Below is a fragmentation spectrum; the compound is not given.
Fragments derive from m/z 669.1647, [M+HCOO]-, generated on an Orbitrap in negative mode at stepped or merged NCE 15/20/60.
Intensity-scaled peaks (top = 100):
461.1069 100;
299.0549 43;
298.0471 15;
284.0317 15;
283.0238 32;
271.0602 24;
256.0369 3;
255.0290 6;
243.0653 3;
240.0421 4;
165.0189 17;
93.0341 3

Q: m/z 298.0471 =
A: C16H10O6-
Q: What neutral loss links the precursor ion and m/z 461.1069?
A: C7H12O7
Q: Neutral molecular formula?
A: C28H32O16
Q: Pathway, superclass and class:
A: Shikimates and Phenylpropanoids > Flavonoids > Flavonols
Q: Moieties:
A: phenol; alcohol; methoxy; glycoside; benzene ring
Q: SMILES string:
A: COc1cc(O)c2c(=O)c(OC3OC(CO)C(O)C(O)C3O)c(-c3ccc(OC4OC(CO)C(O)C(O)C4O)cc3)oc2c1
Q: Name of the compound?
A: Complanatuside
